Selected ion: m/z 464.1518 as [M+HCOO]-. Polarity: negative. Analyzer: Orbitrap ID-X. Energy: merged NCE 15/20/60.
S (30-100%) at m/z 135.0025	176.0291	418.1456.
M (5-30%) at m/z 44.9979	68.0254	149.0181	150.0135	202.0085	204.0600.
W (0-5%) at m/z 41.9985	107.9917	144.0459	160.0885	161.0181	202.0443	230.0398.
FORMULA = C21H21N7OS
SMILES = c1(N2CCCC2C(=O)NCc2cccc(Cn3cncn3)c2)ncnc2sccc12
